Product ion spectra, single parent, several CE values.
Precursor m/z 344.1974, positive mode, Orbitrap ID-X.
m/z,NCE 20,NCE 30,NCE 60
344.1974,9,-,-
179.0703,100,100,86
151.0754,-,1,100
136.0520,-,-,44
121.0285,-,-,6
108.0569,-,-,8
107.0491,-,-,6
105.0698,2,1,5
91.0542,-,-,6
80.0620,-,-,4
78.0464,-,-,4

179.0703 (C10H11O3+) dominates at low energy and 151.0754 (C9H11O2+) at high energy.
- Adduct: [M+H]+
- Which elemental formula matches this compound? C19H25N3O3
- SMILES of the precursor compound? COc1cc(C)c(C(=O)N2CCCC2c2c(C)n[nH]c2C)cc1OC
